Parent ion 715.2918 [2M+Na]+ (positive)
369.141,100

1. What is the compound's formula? C16H21F3N2O3
2. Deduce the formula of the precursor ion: C32H42F6N4NaO6+
3. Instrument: Bruker timsTOF Pro 2
4. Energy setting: 60 eV
5. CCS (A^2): 263.6
